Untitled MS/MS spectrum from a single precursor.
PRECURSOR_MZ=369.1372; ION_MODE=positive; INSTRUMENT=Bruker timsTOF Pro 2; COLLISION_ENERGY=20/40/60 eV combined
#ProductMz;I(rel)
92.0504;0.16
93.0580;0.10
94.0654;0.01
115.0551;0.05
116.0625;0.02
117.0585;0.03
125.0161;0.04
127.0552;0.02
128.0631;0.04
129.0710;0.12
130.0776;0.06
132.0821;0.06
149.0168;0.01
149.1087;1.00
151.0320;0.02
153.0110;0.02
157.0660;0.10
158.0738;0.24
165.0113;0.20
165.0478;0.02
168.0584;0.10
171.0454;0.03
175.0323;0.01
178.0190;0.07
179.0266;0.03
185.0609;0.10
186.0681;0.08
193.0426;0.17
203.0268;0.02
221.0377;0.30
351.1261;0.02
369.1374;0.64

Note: [M+H]+ assumed; M = 369.1372 - 1.0073 = 368.1299 Da.
102 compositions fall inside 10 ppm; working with C21H21ClN2O2 (+2.1 ppm; RDBE 12).
Can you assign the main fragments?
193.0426 C11H10ClO+, loss of C10H12N2O
185.0609 C12H9O2+, loss of C9H13ClN2
178.0190 C10H7ClO+, loss of C11H15N2O
165.0113 C9H6ClO+, loss of C12H16N2O
157.0660 C11H9O+, loss of C10H13ClN2O
130.0776 C10H10+, loss of C11H12ClN2O2
129.0710 C10H9+, loss of C11H13ClN2O2
93.0580 C6H7N+, loss of C15H15ClNO2
92.0504 C6H6N+, loss of C15H16ClNO2
Annotation: O=C(C1CC12CCOc1ccc(Cl)cc12)N(Cc1ccccn1)C1CC1, C21H21ClN2O2
